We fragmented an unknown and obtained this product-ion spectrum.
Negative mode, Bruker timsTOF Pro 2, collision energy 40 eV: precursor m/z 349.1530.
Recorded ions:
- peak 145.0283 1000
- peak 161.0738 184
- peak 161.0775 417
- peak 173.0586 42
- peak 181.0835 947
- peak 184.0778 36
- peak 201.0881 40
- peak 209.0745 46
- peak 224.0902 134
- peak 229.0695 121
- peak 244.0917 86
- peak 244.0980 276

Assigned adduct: [M-H]-. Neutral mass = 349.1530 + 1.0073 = 350.1603 Da.
Mass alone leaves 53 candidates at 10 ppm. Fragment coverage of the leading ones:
C19H21F3N2O -0.9 ppm, 94%
C12H18F4N8 +3.5 ppm, 91%
C16H22F4N2O2 -4.2 ppm, 89%
Since C19H21F3N2O explains more fragment intensity than any rival, it was chosen (-0.9 ppm, RDBE 9).
Explaining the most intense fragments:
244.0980 C12H13F3NO-, loss of C7H7N
224.0902 C12H12F2NO-, loss of C7H8FN
184.0778 C12H10NO-, loss of C7H10F3N
173.0586 C9H8F3-, loss of C10H12N2O
161.0738 C9H9N2O-, loss of C10H11F3
145.0283 C7H4F3-, loss of C12H16N2O
Here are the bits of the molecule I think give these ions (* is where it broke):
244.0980 *C(C)C(=O)NC(C)c1cccc(C(F)(F)F)c1
173.0586 *C(C)c1cccc(C(F)(F)F)c1
161.0738 *NC(=O)C(*)C(N)c1ccccc1
145.0283 *c1cccc(C(F)(F)F)c1
The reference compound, CC(NC(=O)C(C)C(N)c1ccccc1)c1cccc(C(F)(F)F)c1, has the formula C19H21F3N2O.
